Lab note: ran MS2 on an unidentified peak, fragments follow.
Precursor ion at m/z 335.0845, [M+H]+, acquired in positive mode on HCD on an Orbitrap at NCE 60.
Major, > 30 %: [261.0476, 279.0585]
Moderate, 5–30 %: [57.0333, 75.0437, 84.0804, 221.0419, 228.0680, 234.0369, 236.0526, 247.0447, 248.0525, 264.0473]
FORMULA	C19H14N2O2S
SMILES	CC(=O)COc1nc(-c2ccccc2)cc(-c2cccs2)c1C#N
